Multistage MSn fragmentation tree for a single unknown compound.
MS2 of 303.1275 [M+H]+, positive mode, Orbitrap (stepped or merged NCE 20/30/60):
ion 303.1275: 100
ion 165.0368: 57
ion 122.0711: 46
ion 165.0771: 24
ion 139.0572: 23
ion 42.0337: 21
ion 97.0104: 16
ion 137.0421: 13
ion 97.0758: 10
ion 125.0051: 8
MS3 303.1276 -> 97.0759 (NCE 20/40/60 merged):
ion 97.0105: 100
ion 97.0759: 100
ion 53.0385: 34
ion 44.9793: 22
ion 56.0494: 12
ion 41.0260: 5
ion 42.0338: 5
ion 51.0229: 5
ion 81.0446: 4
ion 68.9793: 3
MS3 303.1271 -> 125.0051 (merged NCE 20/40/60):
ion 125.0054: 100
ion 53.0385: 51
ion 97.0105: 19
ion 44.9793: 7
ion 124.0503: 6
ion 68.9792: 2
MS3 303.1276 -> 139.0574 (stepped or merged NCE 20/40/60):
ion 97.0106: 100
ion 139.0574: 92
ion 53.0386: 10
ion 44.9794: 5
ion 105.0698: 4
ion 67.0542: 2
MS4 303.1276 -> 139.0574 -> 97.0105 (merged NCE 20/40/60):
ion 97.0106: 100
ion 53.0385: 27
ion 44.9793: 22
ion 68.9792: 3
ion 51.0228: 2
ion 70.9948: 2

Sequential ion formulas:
C15H19N4OS+ -(C10H10N2OS)-> C5H9N2+
C15H19N4OS+ -(C9H14N4)-> C6H5OS+
C15H19N4OS+ -(C7H8N4O)-> C8H11S+ -(C3H6)-> C5H5S+
{"formula": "C15H18N4OS", "smiles": "C(=NNC(=O)c1csc2c1CCCC2)c1cn(C)nc1C"}
